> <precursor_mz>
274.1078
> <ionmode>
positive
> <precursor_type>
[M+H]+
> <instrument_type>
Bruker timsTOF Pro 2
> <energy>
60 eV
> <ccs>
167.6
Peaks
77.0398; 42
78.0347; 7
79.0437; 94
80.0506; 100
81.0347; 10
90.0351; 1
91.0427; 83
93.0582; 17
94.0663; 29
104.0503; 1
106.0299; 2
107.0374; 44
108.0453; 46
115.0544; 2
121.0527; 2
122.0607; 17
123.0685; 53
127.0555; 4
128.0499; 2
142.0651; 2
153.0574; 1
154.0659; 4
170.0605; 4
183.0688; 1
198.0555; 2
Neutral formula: C15H15NO4. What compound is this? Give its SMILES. COC(=O)c1ccc(OCc2cccc(OC)n2)cc1.
